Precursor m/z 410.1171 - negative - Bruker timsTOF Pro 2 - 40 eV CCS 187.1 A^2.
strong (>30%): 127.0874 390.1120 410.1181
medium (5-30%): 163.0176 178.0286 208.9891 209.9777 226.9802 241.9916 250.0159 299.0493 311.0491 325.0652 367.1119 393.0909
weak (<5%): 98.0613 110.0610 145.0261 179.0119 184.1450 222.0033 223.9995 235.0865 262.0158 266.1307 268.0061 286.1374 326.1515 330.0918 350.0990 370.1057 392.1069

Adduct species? [M-H]-. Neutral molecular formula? C16H21F4N3O3S. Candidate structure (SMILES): NC(=O)C1CCCN(CCCNS(=O)(=O)c2ccc(F)c(C(F)(F)F)c2)C1.
